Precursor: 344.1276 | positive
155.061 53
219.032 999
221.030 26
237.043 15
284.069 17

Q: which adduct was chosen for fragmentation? [M+H]+
Assigned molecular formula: C17H18ClN5O
Major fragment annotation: 219.032 C11H8ClN2O+; 155.061 C10H7N2+
Canonical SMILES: Cc1cn(-c2ccccc2Cl)nc1C(=O)Nc1cnn(C(C)C)c1
Which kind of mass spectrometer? Bruker timsTOF Pro 2
Which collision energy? 40 eV
CCS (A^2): 192.0
